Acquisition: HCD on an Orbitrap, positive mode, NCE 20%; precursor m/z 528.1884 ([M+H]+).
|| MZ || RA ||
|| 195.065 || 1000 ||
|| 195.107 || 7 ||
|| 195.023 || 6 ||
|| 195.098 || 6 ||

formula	C27H29NO10
smiles	COc1cc(C(=O)OCc2cccc(COC(=O)c3cc(OC)c(OC)c(OC)c3)n2)cc(OC)c1OC
name	Pirozadil
